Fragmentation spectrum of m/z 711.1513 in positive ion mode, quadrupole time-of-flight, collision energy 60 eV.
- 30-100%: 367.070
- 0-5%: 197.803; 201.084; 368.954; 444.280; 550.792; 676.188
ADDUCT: [2M+Na]+
FORMULA: C15H15F3N2O2S
